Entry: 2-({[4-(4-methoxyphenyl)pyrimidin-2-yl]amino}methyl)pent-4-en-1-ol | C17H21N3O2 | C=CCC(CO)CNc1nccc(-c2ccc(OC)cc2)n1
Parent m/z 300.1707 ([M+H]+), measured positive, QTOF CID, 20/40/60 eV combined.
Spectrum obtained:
79.0546 43 C6H7+
81.0703 30 C6H9+
133.0654 51
142.0534 32 C9H6N2+
159.0801 126
171.0801 53
183.0800 71
185.0715 137 C11H9N2O+
187.0762 91
197.0954 31
199.0748 43
200.0813 32 C11H10N3O+
202.0981 204 C11H12N3O+
211.0752 45
214.0980 358 C12H12N3O+
226.0977 123 C13H12N3O+
240.1133 58 C14H14N3O+
282.1603 84 C17H20N3O+
300.1713 999 C17H22N3O2+
Ion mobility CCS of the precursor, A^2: 174.7
